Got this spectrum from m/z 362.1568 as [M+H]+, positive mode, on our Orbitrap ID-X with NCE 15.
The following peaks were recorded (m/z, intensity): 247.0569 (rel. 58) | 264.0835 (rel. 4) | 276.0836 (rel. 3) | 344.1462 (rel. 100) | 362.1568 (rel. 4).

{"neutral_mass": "361.1489", "formula": "C20H21F2NO3", "fragments": "344.1462 C20H20F2NO2+; 276.0836 C15H12F2NO2+; 264.0835 C14H12F2NO2+; 247.0569 C14H9F2O2+", "smiles": "c1c(OC)ccc(-c2ccc(C(=O)NCCC3(O)CCC3)c(F)c2)c1F"}
